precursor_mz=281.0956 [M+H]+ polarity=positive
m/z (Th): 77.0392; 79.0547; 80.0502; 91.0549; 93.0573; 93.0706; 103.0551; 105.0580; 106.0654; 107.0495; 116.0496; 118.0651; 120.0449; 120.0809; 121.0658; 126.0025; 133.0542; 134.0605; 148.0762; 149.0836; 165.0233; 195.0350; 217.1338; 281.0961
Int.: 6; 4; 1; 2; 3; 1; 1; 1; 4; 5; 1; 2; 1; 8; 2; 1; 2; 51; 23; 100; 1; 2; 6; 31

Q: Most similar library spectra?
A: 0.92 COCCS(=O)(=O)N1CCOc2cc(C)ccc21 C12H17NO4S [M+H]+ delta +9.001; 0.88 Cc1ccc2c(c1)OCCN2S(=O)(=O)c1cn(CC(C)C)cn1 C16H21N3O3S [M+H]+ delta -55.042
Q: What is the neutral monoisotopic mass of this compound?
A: 280.0882
Q: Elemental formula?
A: C13H16N2O3S
Q: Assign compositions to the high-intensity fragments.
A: 149.0836 C9H11NO+; 148.0762 C9H10NO+; 134.0605 C8H8NO+; 120.0809 C8H10N+; 107.0495 C7H7O+; 106.0654 C7H8N+; 79.0547 C6H7+; 77.0392 C6H5+
Q: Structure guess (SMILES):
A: Cc1ccc2c(c1)OCCN2S(=O)(=O)CCCC#N
Q: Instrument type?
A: Bruker timsTOF Pro 2
Q: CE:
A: stepped 20/40/60 eV
Q: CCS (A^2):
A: 158.6
